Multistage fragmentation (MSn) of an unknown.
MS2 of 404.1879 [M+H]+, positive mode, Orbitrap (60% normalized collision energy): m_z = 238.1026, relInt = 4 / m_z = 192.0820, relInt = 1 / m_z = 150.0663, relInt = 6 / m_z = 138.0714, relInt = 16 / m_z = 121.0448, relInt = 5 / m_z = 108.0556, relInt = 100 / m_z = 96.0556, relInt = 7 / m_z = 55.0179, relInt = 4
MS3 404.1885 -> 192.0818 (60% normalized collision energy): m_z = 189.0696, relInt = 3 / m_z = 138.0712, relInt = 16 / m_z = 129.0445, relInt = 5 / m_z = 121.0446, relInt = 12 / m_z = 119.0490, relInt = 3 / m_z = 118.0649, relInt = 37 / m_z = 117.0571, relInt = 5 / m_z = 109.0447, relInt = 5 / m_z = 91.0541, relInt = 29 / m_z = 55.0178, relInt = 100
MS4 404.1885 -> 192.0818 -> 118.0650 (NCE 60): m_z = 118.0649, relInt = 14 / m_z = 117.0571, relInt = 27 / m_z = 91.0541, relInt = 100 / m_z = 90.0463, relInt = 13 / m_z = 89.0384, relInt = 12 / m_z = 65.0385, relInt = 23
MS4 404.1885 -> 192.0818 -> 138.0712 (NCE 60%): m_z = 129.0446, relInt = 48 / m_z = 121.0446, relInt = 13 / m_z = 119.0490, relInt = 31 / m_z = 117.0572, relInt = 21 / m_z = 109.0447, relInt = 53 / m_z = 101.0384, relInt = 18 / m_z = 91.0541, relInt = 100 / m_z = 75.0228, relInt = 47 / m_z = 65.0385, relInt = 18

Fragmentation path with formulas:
C23H23FN5O+ -(C12H12N4)-> C11H11FNO+ -(C3H3FO)-> C8H8N+
C23H23FN5O+ -(C12H12N4)-> C11H11FNO+ -(C3H2O)-> C8H9FN+
Determine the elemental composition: C23H22FN5O
Elucidated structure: O=C(CCNc1ncccn1)NCC(c1ccc(F)cc1)c1c[nH]c2ccccc12
Which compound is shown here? N-(2-(4-fluorophenyl)-2-(1H-indol-3-yl)ethyl)-3-(2-pyrimidinylamino)propanamide
